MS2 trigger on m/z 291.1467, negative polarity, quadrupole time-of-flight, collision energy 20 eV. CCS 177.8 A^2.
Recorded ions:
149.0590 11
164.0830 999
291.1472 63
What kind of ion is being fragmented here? [M-H]-
Formula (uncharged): C14H20N4O3
Report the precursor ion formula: C14H19N4O3-
Fragment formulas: 164.0830 C8H10N3O-
Substructure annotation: amide, urea, pyridine
Molecular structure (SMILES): CN(C)C(=O)c1cc(NC(=O)NCC2CCCO2)ccn1
